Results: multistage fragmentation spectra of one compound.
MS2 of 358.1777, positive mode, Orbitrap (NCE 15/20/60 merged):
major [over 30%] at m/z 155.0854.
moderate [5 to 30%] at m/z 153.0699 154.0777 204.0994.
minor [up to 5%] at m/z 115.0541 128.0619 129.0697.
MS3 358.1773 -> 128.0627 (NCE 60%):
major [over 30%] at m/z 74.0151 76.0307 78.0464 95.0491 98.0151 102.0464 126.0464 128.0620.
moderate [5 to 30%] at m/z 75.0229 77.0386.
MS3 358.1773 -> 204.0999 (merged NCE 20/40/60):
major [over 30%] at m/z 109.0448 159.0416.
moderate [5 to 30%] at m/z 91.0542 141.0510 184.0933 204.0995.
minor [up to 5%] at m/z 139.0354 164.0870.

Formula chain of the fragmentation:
C22H23F3N+ -(C12H15F3N)-> C10H8+
C22H23F3N+ -(C12H10)-> C10H13F3N+
Question: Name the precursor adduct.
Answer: [M+H]+
Question: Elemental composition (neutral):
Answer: C22H22F3N
Question: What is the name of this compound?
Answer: Cinacalcet
Question: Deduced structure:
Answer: CC(NCCCc1cccc(C(F)(F)F)c1)c1cccc2ccccc12
